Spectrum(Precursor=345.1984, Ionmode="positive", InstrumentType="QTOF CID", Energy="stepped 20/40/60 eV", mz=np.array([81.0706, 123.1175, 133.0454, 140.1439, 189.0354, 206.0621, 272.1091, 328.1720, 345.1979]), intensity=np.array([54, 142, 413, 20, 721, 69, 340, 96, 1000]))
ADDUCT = [M+H]+
NEUTRAL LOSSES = H3N (ammonia) to 328.1720
FORMULA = C20H25FN2O2
SMILES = CC1(C)CC(NC(=O)c2ccc(-c3ccc(F)cc3)o2)CC(C)(C)N1
